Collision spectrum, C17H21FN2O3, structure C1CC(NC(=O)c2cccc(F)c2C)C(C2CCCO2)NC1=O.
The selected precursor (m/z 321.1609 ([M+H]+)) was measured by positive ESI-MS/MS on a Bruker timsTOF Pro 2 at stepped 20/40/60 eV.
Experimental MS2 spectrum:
strong (>30%): 109.0451 137.0402
medium (5-30%): 83.0291 321.1616
weak (<5%): 123.0806 168.1022 303.1509
CCS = 178.1
